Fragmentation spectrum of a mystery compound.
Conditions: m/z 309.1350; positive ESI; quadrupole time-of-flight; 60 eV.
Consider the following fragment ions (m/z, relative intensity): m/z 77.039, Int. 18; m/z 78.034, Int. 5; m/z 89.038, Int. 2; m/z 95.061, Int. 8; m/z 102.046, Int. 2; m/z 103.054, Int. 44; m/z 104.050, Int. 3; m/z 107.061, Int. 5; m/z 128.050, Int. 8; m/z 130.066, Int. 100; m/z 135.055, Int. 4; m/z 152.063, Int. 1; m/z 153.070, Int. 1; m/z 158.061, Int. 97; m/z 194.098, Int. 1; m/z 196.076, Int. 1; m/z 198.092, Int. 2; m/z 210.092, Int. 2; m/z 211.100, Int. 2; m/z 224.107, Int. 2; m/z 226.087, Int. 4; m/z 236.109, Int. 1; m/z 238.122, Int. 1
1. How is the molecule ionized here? [M+H]+
2. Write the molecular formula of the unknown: C17H16N4O2
3. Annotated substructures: amide; benzene ring; pyridine; indole
4. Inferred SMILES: Cc1[nH]c2ccccc2c1C(=O)NCC(=O)Nc1ccccn1
